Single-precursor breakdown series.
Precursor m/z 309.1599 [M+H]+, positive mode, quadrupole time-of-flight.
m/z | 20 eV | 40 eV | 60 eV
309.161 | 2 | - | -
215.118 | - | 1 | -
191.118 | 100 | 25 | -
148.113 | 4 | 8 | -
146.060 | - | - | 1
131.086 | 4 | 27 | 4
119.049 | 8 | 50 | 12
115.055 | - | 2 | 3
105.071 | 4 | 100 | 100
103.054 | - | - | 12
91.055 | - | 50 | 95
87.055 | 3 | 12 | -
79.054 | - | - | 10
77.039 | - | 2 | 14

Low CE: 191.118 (C11H15N2O+) most intense. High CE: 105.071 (C8H9+) most intense.
Fragments	191.118 C11H15N2O+; 131.086 C10H11+; 119.049 C8H7O+; 105.071 C8H9+; 103.054 C8H7+; 91.055 C7H7+; 87.055 C3H7N2O+; 79.054 C6H7+
Formula	C19H20N2O2
Smiles	O=C(NC1COc2ccccc21)N1CCCc2ccccc2C1
